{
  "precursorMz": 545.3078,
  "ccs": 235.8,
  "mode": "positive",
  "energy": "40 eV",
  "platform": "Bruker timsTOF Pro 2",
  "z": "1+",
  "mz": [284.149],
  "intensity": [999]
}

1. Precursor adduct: [2M+Na]+
2. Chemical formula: C13H19N5O
3. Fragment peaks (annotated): 284.149 C13H19N5NaO+
4. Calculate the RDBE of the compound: 7
